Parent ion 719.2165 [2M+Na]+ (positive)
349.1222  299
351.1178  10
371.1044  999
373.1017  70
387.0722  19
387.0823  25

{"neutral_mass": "348.1144", "formula": "C17H20N2O4S", "instrument": "Bruker timsTOF Pro 2", "collision_energy": "40 eV", "ccs": "259.1"}
